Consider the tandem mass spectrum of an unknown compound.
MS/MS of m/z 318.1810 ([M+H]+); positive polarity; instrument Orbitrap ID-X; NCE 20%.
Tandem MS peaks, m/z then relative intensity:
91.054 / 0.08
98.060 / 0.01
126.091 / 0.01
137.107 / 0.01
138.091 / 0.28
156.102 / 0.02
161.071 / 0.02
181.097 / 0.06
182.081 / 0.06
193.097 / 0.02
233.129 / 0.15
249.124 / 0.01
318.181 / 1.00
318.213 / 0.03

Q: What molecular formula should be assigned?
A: C17H23N3O3
Q: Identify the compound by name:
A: 1'-(2-cyclopentyl-1,3-oxazole-4-carbonyl)-[1,3'-bipyrrolidin]-2-one
Q: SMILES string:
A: O=C(c1coc(C2CCCC2)n1)N1CCC(N2CCCC2=O)C1
